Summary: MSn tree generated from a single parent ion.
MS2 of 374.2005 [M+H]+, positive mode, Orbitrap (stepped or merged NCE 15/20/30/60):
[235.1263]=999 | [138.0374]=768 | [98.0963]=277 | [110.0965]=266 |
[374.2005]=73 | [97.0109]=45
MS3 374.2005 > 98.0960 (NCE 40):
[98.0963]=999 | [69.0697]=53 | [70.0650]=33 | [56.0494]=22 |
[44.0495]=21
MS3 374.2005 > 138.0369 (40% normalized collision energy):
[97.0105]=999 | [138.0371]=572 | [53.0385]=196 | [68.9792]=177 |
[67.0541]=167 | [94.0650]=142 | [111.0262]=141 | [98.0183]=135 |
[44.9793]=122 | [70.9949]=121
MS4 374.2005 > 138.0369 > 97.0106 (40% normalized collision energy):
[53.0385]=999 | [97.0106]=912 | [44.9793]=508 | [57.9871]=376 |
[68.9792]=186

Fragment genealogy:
C19H28N5OS+ -(C13H16N4OS)-> C6H12N+
C19H28N5OS+ -(C12H20N4O)-> C7H8NS+ -(C2H3N)-> C5H5S+
FORMULA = C19H27N5OS
SMILES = COc1nccnc1N(C)CC1CCN(Cc2nc3c(s2)CCC3)CC1
